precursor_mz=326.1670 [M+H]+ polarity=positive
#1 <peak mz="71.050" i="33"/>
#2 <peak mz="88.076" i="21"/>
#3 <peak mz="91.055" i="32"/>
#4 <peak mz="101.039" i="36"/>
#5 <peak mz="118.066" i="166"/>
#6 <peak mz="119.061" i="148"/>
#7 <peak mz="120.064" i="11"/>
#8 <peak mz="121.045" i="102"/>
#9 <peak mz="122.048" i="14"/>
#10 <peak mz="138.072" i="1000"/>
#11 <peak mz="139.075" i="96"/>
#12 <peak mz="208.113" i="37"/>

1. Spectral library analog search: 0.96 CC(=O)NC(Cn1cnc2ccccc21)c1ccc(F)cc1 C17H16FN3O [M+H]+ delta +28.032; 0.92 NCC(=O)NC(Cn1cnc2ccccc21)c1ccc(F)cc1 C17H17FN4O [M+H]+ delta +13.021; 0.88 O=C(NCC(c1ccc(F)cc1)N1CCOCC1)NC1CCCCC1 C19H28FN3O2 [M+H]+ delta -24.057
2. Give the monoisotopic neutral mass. 325.1590
3. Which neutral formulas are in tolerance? C19H20FN3O (+2.1 ppm), C9H21F2N9S (-3.5 ppm), C12H17F2N9 (+6.8 ppm); 30 CHNOPSFCl formulas within 10 ppm
4. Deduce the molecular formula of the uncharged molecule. C19H20FN3O
5. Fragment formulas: 138.072 C8H9FN+, 121.045 C8H6F+, 118.066 C8H8N+
6. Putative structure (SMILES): Fc1ccc(C(Cn2cnc3ccccc32)NC(=O)CCC)cc1
7. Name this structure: N-[2-(1H-1,3-benzodiazol-1-yl)-1-(4-fluorophenyl)ethyl]butanamide
8. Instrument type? Bruker timsTOF Pro 2
9. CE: 40 eV
10. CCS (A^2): 180.1
